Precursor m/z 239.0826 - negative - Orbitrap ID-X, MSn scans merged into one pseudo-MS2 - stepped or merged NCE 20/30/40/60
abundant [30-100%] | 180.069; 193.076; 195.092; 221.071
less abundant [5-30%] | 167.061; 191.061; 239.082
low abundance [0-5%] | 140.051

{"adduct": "[M-H]-", "neutral_mass": "240.0899", "precursor_ion": "C14H11N2O2-", "neutral_losses": "CO2 (carbon dioxide) to 195.092, CH2O2 (formic acid (or H2O + CO)) to 193.076", "formula": "C14H12N2O2", "rdbe": "10", "np_class": "Alkaloids > Tryptophan alkaloids > Carboline alkaloids", "smiles": "O=C(O)CCc1nccc2c1[nH]c1ccccc12", "name": "3-(9H-pyrido(3,4-b)indol-1-yl)propanoic acid", "reported_from": "Picrasma quassioides, Eurycoma longifolia and 4 more"}
